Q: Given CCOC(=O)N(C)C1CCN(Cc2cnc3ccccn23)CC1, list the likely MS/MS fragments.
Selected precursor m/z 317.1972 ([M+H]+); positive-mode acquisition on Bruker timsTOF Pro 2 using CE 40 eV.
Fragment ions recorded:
78.034(3)
84.081(5)
96.081(7)
119.061(37)
128.071(19)
131.061(100)
156.103(13)
199.145(3)
